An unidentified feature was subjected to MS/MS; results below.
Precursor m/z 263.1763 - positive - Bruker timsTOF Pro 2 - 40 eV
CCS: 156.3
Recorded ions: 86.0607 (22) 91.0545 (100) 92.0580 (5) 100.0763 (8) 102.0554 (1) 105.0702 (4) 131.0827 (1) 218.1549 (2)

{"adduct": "[M+H]+", "neutral_mass": "262.1681", "fragments": "100.0763 C5H10NO+; 91.0545 C7H7+; 86.0607 C4H8NO+", "diagnostic_ions": "100.0763 = methylene-morpholinium, 91.0545 = benzyl/tropylium", "formula": "C15H22N2O2", "rdbe": "6", "smiles": "CC(Cc1ccccc1)CN1CCOC(C(N)=O)C1"}
